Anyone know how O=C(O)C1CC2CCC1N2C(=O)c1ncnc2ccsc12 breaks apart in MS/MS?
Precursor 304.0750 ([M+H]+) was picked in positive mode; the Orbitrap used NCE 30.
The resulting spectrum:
"m/z","Int."
"62.0185","0.032"
"64.0143","0.027"
"68.0495","0.055"
"79.0542","0.234"
"81.0699","0.020"
"107.0491","0.168"
"124.0757","0.029"
"135.0012","0.142"
"162.0121","0.042"
"180.0227","1.000"
"181.0068","0.146"
"193.0430","0.031"
"219.0226","0.044"
"242.0747","0.032"
"258.0697","0.032"
"286.0647","0.081"
"304.0753","0.234"
